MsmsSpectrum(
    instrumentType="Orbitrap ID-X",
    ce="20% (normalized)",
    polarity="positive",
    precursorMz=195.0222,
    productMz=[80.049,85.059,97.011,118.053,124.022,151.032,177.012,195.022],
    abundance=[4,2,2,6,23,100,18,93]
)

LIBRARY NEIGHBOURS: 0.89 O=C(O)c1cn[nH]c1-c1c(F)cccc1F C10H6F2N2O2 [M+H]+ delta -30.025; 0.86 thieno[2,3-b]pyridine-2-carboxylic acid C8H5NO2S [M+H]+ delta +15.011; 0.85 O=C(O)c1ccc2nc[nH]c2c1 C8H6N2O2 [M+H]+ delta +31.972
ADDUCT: [M+H]+
CANDIDATE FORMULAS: C8H6N2O2S (-0.4 ppm), C6H8FO4P (+2.6 ppm), C8H3F5 (-2.9 ppm); 4 CHNOPSFCl formulas within 5 ppm
FORMULA: C8H6N2O2S
FRAGMENTS: 177.012 C8H5N2OS+; 151.032 C7H7N2S+
SMILES: n1ccc(-c2ccc(C(=O)O)s2)[nH]1
